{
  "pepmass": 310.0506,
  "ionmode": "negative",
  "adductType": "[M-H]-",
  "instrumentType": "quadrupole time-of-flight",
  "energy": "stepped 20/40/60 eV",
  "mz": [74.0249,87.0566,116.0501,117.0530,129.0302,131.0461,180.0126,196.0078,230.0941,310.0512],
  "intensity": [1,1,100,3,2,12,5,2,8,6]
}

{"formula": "C12H13N3O5S", "smiles": "c1(CS(=O)(=O)NCC(=O)NCC(=O)O)ccc(C#N)cc1"}
